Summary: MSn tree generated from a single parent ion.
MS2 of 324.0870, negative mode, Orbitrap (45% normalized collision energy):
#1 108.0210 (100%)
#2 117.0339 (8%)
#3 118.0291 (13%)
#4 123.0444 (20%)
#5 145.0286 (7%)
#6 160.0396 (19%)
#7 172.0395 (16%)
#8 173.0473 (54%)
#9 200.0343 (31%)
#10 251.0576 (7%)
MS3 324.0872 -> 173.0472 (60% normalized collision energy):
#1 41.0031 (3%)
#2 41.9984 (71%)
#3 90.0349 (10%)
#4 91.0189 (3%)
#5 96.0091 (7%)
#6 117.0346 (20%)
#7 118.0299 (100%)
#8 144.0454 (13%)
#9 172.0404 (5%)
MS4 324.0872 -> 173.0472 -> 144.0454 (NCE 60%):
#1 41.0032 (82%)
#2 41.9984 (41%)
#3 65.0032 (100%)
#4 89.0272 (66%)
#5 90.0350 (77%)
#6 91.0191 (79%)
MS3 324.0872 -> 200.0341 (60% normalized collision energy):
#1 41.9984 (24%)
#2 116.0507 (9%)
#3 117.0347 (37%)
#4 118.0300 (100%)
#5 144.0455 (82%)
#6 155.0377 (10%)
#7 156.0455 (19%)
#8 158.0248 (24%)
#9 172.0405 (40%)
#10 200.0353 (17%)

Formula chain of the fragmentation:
C18H14NO5- -(C8H7O3)-> C10H7NO2- -(CHO)-> C9H6NO-
C18H14NO5- -(C7H8O2)-> C11H6NO3-
Q: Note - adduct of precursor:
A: [M-H]-
Q: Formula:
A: C18H15NO5
Q: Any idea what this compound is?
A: 2-(4-methoxyphenoxy)-N-(2-oxo-2H-chromen-4-yl)acetamide
Q: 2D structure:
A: COc1ccc(OCC(=O)Nc2cc(=O)oc3ccccc23)cc1
